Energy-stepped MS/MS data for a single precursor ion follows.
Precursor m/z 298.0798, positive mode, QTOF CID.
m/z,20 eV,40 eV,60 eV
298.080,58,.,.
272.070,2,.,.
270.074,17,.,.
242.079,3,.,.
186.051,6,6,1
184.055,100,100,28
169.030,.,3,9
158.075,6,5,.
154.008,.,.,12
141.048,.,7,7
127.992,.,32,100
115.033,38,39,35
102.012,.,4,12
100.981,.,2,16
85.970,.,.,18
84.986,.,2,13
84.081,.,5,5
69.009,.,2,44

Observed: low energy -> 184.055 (C7H10N3OS+) base peak; high energy -> 127.992 (C3H2N3OS+) base peak.
So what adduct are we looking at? [M+H]+
Main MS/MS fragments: 184.055 C7H10N3OS+, 154.008 C5H4N3OS+, 127.992 C3H2N3OS+, 115.033 C4H7N2S+, 102.012 C2H4N3S+, 84.986 C2HN2S+
Composition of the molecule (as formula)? C11H15N5OS2
Output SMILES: CCc1nnsc1C(=O)Nc1nnc(C(C)(C)C)s1
